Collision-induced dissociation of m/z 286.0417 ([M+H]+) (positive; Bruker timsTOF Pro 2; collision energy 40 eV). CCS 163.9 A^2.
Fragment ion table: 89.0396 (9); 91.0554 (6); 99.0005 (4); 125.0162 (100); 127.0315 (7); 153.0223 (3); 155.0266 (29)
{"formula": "C11H12ClN3O2S", "smiles": "COc1ccc(Cl)cc1Cn1cnnc1S(C)=O"}
